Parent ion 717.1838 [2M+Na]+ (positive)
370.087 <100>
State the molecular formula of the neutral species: C18H15F2NO4. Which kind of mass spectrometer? Bruker timsTOF Pro 2. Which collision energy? 40 eV. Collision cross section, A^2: 246.9.
